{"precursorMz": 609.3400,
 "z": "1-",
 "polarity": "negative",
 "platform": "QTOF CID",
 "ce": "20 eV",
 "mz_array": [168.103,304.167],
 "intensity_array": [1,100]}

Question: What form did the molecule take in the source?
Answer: [2M-H]-
Question: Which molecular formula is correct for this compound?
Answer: C16H23N3O3
Question: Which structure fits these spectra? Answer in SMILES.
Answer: c1cnn(C)c1CCC(=O)N1C(C(=O)O)CC2CCCCC21
